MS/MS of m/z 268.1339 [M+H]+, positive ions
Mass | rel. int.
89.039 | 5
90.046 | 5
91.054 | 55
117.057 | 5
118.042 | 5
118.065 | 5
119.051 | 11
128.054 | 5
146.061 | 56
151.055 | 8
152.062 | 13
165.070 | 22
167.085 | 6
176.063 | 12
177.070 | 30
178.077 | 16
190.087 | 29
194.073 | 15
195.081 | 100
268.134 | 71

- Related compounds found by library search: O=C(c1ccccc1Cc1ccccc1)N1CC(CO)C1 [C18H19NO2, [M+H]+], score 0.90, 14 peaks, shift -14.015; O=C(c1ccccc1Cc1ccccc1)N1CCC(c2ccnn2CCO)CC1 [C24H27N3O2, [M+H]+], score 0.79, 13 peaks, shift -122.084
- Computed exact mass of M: 267.1259
- What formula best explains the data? C17H17NO2
- Annotate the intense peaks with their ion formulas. 195.081 C14H11O+, 190.087 C11H12NO2+, 177.070 C14H9+, 146.061 C9H8NO+, 91.054 C7H7+
- SMILES: O=C(c1ccccc1Cc1ccccc1)N1CC(O)C1
- Putative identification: 1-(2-benzylbenzoyl)azetidin-3-ol
- MS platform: Bruker timsTOF Pro 2
- Energy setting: 20/40/60 eV combined
- CCS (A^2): 159.3
